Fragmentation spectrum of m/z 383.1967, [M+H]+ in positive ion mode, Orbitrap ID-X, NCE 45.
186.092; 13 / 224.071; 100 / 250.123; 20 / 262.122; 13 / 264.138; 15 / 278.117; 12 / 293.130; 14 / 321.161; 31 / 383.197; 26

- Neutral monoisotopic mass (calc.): 382.1893
- What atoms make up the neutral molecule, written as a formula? C22H26N2O4
- Single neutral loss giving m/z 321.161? C2H6O2
- What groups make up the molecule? ester; alcohol; methoxy; tertiary amine; benzene ring
- Identify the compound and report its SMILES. CC=C1CN2CCC34C(=Nc5ccc(OC)cc53)C2CC1C4(CO)C(=O)OC
- Putative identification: Nerbobscurine
